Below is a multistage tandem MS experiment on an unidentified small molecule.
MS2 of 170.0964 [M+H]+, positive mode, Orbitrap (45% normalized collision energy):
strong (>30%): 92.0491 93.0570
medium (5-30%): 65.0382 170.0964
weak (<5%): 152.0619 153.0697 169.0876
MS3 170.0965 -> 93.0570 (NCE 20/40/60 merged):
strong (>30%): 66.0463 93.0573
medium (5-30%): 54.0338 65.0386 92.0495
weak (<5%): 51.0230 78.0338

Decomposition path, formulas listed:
C12H12N+ -(C6H5)-> C6H7N+
Formula: C12H11N
Class: Benzenoids / Benzene and substituted derivatives
Smiles: c1ccc(Nc2ccccc2)cc1
Name: Diphenylamine
